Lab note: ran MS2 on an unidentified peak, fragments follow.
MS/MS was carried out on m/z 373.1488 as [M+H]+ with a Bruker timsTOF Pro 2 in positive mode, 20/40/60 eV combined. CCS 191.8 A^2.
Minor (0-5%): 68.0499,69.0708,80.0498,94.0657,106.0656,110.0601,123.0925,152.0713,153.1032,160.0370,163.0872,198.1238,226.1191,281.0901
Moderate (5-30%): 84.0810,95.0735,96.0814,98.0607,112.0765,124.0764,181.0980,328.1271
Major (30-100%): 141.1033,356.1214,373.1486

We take [M+H]+, so the intact neutral weighs 373.1488 - 1.0073 = 372.1415 Da.
Mass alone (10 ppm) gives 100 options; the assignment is C16H19F3N4O3, error +1.6 ppm, RDBE 8.
What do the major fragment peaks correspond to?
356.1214 C16H17F3N3O3+, loss of ammonia (H3N)
328.1271 C15H17F3N3O2+, loss of formamide (or NH3 + CO) (CH3NO)
141.1033 C7H13N2O+, loss of C9H7F3N2O2
112.0765 C6H10NO+, loss of C10H10F3N3O2
98.0607 C5H8NO+, loss of C11H12F3N3O2
96.0814 C6H10N+, loss of C10H10F3N3O3
84.0810 C5H10N+, loss of C11H10F3N3O3; tetrahydropyridinium (piperidine type)
Fragment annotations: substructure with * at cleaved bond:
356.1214 *C(=O)C1CCN(CC(=O)NCC(=O)Nc2ccc(F)c(F)c2F)CC1
328.1271 *C1CCN(CC(=O)NCC(=O)Nc2ccc(F)c(F)c2F)CC1
141.1033 *CN1CCC(C(N)=O)CC1
96.0814 *CN1CCC(*)CC1
Confirmed: N1(CC(=O)NCC(=O)Nc2ccc(F)c(F)c2F)CCC(C(N)=O)CC1 (C16H19F3N4O3).
